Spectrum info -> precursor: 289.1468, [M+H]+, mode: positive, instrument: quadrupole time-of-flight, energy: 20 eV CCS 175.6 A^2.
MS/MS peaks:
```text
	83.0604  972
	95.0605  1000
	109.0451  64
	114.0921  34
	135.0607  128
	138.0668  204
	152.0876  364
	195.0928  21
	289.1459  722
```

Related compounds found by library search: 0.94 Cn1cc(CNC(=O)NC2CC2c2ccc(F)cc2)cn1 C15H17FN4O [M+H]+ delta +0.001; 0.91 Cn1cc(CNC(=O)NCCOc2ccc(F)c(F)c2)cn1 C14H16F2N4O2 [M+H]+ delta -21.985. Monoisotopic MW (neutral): 288.1386. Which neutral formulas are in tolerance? C13H22FN2O2P (-2.7 ppm), C15H17FN4O (+3.1 ppm), C12H21FN4OS (-8.6 ppm); 22 CHNOPSFCl formulas within 10 ppm. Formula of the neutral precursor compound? C15H17FN4O. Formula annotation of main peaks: 152.0876 C9H11FN+; 95.0605 C5H7N2+; 83.0604 C4H7N2+. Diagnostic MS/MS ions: 109.0451 = fluorobenzyl. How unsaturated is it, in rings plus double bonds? 9. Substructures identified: urea; benzene ring; pyrazole; aryl fluoride. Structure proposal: Cc1n[nH]cc1CNC(=O)NC1CC1c1cccc(F)c1.
